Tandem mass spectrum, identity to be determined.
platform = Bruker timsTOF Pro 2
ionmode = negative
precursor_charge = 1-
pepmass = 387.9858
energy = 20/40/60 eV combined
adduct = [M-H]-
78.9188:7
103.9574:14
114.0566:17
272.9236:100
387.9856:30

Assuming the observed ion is [M-H]-, M is 387.9858 + 1.0073 = 388.9931 Da.
Allowing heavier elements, C14H16BrNO5S fits at -0.5 ppm (RDBE 7).
Sub-formulas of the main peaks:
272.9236 C9H6BrO3S-, loss of C5H9NO2
114.0566 C5H8NO2-, loss of C9H7BrO3S
103.9574 C2O3S-, loss of C12H15BrNO2
78.9188 Br-, loss of C14H15NO5S; bromide
The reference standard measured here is 1-{2-[(3-bromophenyl)methanesulfonyl]acetyl}pyrrolidine-3-carboxylic acid, C14H16BrNO5S, O=S(=O)(CC(=O)N1CCC(C(=O)O)C1)Cc1cccc(Br)c1.
Alternative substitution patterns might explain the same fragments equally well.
